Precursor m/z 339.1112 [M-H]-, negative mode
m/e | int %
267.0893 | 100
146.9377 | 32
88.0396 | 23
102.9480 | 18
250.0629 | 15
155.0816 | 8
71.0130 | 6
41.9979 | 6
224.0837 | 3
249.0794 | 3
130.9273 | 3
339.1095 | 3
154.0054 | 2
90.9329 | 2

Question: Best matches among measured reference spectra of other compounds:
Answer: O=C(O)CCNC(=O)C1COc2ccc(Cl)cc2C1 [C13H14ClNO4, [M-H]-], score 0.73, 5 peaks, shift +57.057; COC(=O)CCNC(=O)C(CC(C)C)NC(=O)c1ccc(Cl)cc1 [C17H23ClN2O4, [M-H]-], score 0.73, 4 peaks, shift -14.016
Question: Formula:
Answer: C16H21ClN2O4
Question: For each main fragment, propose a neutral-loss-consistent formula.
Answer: 267.0893 C13H16ClN2O2-; 250.0629 C13H13ClNO2-; 41.9979 CNO-
Question: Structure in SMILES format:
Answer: c1(C(=O)NC(CC(C)C)C(=O)NCCC(=O)O)ccc(Cl)cc1
Question: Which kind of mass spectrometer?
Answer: Orbitrap ID-X
Question: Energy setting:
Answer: NCE 30%
